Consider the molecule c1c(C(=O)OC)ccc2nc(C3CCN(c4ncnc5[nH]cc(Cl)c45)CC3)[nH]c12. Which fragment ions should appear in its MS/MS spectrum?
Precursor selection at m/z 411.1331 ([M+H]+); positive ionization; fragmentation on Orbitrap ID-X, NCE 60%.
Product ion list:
|m/z|INTENSITY|Annotation|
|-----|-----|-----|
|243.113|999|C14H15N2O2+|
|181.028|438|C7H6ClN4+|
|183.092|351|C12H11N2+|
|233.059|278||
|217.098|230|C12H13N2O2+|
|170.084|229|C11H10N2+|
|215.082|183|C12H11N2O2+|
|227.082|165|C13H11N2O2+|
|228.090|160||
|214.074|130||
|169.028|128|C6H6ClN4+|
|211.087|114|C13H11N2O+|
|184.100|105|C12H12N2+|
|189.066|96|C10H9N2O2+|
|199.098|93|C11H11N4+|
|165.066|93||
